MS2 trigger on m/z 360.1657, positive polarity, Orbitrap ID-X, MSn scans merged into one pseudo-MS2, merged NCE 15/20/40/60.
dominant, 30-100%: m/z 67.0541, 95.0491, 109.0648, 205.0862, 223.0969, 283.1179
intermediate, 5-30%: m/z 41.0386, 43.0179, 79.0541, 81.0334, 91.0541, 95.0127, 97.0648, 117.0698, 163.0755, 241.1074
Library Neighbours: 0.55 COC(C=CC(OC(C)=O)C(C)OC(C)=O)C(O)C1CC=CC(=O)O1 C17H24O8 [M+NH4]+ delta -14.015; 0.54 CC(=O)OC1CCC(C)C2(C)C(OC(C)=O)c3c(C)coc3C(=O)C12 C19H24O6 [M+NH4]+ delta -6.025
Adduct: [M+NH4]+
Neutral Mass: 342.1315
Formula: C16H22O8
Groups: ester; lactone; alcohol
Smiles: CC(=O)OC(C)C(C=CC(O)C(O)C1CC=CC(=O)O1)OC(C)=O
Name: 6-(1,2-Dihydroxy-5,6-diacetoxy-3-heptenyl)-5,6-dihydro-2H-pyran-2-one
Main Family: Lamiaceae
